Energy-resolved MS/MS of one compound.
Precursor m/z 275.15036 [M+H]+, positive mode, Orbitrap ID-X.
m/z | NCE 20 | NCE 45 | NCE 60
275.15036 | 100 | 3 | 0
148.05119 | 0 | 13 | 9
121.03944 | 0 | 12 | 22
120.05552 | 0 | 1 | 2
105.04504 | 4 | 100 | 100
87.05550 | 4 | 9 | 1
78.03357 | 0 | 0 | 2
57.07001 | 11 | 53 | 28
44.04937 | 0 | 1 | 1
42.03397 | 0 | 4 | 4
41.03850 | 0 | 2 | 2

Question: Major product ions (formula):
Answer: 148.05119 C7H6N3O+; 57.07001 C4H9+
Question: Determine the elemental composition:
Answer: C14H18N4O2
Question: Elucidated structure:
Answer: CC(NC(=O)C(C)(C)C)c1nc(-c2ccncc2)no1
